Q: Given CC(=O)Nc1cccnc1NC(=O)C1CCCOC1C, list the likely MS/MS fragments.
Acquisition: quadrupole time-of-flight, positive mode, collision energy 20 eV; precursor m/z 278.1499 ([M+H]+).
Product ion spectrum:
99.0812 (32, C6H11O+), 110.0719 (10, C5H8N3+), 127.0761 (12, C7H11O2+), 152.0826 (100, C7H10N3O+), 236.1399 (9, C12H18N3O2+), 278.1507 (41, C14H20N3O3+)
CCS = 159.3
